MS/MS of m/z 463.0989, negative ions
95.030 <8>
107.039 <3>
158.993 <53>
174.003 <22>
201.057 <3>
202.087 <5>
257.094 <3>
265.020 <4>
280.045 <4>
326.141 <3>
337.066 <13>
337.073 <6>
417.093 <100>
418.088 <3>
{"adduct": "[M+HCOO]-", "formula": "C20H19FN2O5S", "smiles": "COc1ccccc1N(CC(=O)NCc1ccco1)S(=O)(=O)c1ccc(F)cc1", "instrument": "Bruker timsTOF Pro 2", "collision_energy": "stepped 20/40/60 eV", "ccs": "196.5"}
